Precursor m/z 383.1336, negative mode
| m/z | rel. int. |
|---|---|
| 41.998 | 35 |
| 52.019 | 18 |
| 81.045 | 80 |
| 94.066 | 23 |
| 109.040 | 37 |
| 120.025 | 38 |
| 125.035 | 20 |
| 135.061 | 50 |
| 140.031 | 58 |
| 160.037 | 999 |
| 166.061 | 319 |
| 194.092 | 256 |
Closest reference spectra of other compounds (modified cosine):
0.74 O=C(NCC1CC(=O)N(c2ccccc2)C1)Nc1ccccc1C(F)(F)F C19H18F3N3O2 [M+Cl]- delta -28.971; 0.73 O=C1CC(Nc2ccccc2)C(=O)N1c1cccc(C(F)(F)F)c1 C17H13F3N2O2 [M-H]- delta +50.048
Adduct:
[M-H]-
Possible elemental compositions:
C17H19F3N4O3 (-0.1 ppm), C22H24O4S (+3.5 ppm), C20H26F2OS2 (+4.1 ppm); 62 CHNOPSFCl formulas within 5 ppm
Which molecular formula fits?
C17H19F3N4O3
Which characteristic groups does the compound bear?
amide; imide; tertiary amine; urea; benzene ring; piperidine; trifluoromethyl
Write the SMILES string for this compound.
C1CC2(CCN1CC(=O)Nc1ccccc1C(F)(F)F)NC(=O)N(C)C2=O
Which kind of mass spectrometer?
Orbitrap ID-X
Energy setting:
NCE 60
